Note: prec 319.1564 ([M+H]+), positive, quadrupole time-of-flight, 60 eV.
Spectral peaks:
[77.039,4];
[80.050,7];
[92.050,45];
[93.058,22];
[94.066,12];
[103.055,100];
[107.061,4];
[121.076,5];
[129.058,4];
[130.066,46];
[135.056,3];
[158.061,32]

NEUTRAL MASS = 318.1481
PRECURSOR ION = C19H19N4O+
FRAGMENTS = 158.061 C10H8NO+; 130.066 C9H8N+; 92.050 C6H6N+
DIAGNOSTIC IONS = 77.039 = phenyl
FORMULA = C19H18N4O
RDBE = 13
GROUPS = amide, nitrile, benzene ring, pyridine, indole
SMILES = Cc1ccc2cc(C(=O)N(CCC#N)Cc3cccnc3)[nH]c2c1
